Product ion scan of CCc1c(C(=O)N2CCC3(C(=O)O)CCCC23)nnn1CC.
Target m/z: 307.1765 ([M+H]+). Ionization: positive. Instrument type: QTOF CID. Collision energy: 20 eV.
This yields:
30-100%	210.1128	261.1711 [C14H21N4O+]	289.1661 [C15H21N4O2+]	307.1765 [C15H23N4O3+]
5-30%	84.0819 [C5H10N+]	110.0969 [C7H12N+]	124.0763 [C7H10NO+]	126.0917 [C7H12NO+]	152.0828 [C7H10N3O+]	154.0867 [C8H12NO2+]	207.1860	236.1282	279.1708
0-5%	136.0763 [C8H10NO+]	164.1072	182.0817 [C9H12NO3+]	192.1021	205.1701	224.1284	251.1759
Ion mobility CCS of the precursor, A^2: 169.2
